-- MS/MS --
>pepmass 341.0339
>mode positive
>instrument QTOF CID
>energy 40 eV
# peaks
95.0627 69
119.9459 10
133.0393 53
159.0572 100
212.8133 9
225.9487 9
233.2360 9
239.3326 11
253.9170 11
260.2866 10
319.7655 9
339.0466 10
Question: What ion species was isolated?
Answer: [M+H]+
Question: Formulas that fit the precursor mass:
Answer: C12H12ClF3N2O2S (+1.8 ppm), C12H15ClF2N2OS2 (-4.8 ppm), C14H11F2N2O2PS (+5.7 ppm), C15H9ClN6S (-9.3 ppm), C12H12N4O4S2 (-9.9 ppm); 129 CHNOPSFCl formulas within 10 ppm
Question: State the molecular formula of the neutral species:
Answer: C12H12ClF3N2O2S
Question: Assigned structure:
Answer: O=S(=O)(NC1C2CNCC21)c1ccc(Cl)cc1C(F)(F)F
Question: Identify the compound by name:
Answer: N-[(1R,5S,6R)-3-azabicyclo[3.1.0]hexan-6-yl]-4-chloro-2-(trifluoromethyl)benzene-1-sulfonamide
